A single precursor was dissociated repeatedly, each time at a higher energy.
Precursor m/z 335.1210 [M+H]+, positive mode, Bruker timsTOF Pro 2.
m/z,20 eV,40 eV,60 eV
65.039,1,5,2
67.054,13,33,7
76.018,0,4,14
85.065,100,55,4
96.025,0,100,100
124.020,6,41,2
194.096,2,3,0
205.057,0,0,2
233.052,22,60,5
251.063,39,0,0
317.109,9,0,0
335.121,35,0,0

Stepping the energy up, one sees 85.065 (C5H9O+) lose its lead to 96.025 (C5H3FN+).
{"fragments": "251.063 C12H9F2N2O2+, 233.052 C12H7F2N2O+, 124.020 C6H3FNO+, 96.025 C5H3FN+, 85.065 C5H9O+, 76.018 C5H2N+, 67.054 C5H7+", "formula": "C17H16F2N2O3", "smiles": "O=C(Nc1cc(F)ccc1OCC1CCCO1)c1ccc(F)cn1"}
